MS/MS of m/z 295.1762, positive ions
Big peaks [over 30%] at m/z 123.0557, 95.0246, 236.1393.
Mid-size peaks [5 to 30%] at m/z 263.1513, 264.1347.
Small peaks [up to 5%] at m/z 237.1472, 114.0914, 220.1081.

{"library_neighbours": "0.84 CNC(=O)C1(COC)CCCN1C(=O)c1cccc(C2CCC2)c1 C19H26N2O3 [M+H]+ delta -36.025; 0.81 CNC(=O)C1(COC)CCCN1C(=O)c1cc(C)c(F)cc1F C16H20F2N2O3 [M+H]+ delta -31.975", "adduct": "[M+H]+", "formula": "C14H22N4O3", "precursor_ion": "C14H23N4O3+", "fragments": "264.1347 C13H18N3O3+, 263.1513 C13H19N4O2+, 236.1393 C12H18N3O2+, 123.0557 C6H7N2O+, 95.0246 C4H3N2O+", "neutral_losses": "CH5N (methylamine) to 264.1347; CH4O (methanol) to 263.1513", "smiles": "CCn1cc(C(=O)N2CCCC2(COC)C(=O)NC)cn1", "instrument": "Bruker timsTOF Pro 2", "collision_energy": "20/40/60 eV combined", "ccs": "167.1"}
